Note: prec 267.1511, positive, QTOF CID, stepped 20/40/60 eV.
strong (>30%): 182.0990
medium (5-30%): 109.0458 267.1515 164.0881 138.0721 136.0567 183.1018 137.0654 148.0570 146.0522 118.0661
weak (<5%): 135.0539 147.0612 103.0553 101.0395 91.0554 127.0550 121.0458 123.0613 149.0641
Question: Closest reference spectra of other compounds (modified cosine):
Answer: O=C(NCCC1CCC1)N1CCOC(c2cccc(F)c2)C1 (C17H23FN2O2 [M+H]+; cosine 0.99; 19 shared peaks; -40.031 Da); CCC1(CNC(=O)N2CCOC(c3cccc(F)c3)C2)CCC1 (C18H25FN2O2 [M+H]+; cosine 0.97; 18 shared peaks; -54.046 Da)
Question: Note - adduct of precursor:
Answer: [M+H]+
Question: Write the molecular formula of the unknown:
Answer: C14H19FN2O2
Question: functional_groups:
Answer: urea, benzene ring, morpholine, aryl fluoride
Question: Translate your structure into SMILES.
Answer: CC(C)NC(=O)N1CCOC(c2cccc(F)c2)C1
Question: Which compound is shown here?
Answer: 2-(3-fluorophenyl)-N-(propan-2-yl)morpholine-4-carboxamide
